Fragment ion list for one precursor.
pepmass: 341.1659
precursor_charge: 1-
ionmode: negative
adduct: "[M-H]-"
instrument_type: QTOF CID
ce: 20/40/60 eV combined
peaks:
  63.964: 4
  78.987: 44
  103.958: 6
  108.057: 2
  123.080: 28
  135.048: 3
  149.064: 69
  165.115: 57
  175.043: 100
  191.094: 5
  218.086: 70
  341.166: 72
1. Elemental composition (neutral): C15H26N4O3S
2. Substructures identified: amide
3. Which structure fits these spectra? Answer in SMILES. CC(C)CCS(=O)(=O)CC(=O)N1CCn2c(nnc2C(C)C)C1
